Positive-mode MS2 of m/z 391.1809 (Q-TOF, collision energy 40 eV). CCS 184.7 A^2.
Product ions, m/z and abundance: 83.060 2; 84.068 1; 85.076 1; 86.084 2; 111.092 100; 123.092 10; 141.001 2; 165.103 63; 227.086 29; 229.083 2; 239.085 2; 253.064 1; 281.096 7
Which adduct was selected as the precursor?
[M+H]+
Calculate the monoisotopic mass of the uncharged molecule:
390.1726
Which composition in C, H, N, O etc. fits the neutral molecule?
C19H26N4O3S
Which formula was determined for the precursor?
C19H27N4O3S+
Major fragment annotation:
281.096 C13H17N2O3S+; 165.103 C9H13N2O+; 123.092 C7H11N2+; 111.092 C6H11N2+
What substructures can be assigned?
amide; sulfonamide; benzene ring; piperazine; pyrazole
Structural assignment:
Cc1nn(CCC(=O)N2CCN(S(=O)(=O)c3ccccc3)CC2)c(C)c1C
Name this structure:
1-[4-(benzenesulfonyl)piperazin-1-yl]-3-(3,4,5-trimethyl-1H-pyrazol-1-yl)propan-1-one
